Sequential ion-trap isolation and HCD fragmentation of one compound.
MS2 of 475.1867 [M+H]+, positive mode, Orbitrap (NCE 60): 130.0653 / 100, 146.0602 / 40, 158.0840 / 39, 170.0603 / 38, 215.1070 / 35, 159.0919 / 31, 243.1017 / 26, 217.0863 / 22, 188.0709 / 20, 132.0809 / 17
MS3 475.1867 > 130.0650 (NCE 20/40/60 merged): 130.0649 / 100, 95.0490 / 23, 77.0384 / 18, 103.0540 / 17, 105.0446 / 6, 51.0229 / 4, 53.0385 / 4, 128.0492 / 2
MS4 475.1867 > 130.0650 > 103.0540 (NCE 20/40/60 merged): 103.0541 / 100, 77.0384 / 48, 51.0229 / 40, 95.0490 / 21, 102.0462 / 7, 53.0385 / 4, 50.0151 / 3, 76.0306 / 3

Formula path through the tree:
C27H27N2O6+ -(C18H19NO6)-> C9H8N+ -(CHN)-> C8H7+
FORMULA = C27H26N2O6
SMILES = CC(Oc1ccc2c3c(c(=O)oc2c1)CCCC3)C(=O)NC(Cc1c[nH]c2ccccc12)C(=O)O
